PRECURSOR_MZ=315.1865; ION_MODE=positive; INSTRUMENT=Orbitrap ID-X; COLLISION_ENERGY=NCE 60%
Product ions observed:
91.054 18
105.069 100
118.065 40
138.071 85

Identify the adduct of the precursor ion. [M+H]+. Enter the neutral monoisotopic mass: 314.1794. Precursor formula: C19H24FN2O+. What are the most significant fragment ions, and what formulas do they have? 138.071 C8H9FN+; 118.065 C8H8N+; 105.069 C8H9+; 91.054 C7H7+. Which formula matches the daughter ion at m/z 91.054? C7H7+. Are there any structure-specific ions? 91.054 = benzyl/tropylium. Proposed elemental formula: C19H23FN2O. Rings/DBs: 9. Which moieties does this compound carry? amide; tertiary amine; benzene ring; aryl fluoride. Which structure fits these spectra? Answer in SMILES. CN(C)C(CNC(=O)CCc1ccccc1)c1ccc(F)cc1.
